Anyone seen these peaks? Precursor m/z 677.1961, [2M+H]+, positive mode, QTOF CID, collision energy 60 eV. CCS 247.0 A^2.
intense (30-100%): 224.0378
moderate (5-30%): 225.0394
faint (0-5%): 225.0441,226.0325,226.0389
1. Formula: C15H18N2O5S
2. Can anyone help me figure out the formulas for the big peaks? 224.0378 C10H10NO3S+
3. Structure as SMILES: O=C(O)C1CCCN1C(=O)c1ccc(N2CCCS2(=O)=O)cc1
4. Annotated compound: (2R)-1-[4-(1,1-dioxo-1lambda6,2-thiazolidin-2-yl)benzoyl]pyrrolidine-2-carboxylic acid
